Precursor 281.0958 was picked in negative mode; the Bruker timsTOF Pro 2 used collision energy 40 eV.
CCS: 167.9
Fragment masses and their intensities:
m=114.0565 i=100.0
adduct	[M-H]-
candidate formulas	C13H18N2O3S (-2.6 ppm), C13H15FN2O4 (+5.3 ppm), C9H17F2N4O2P (-9.4 ppm); 33 CHNOPSFCl formulas within 10 ppm
formula	C13H18N2O3S
rdbe	6
smiles	Cc1nc(CCCC(=O)N2CCCC2C(=O)O)cs1
name	(2R)-1-[4-(2-methyl-1,3-thiazol-4-yl)butanoyl]pyrrolidine-2-carboxylic acid
